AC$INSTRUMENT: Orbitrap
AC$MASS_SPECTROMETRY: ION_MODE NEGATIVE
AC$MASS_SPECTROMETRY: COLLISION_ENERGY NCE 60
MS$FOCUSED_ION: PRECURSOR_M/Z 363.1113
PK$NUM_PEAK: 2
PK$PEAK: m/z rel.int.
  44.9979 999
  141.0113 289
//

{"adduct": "[M+HCOO]-", "neutral_mass": "318.1135", "formula": "C17H19ClN2O2", "groups": "amide, benzene ring, pyridine, aryl chloride", "smiles": "Cc1cc(Cl)ccc1OCCCC(=O)NCc1cccnc1"}
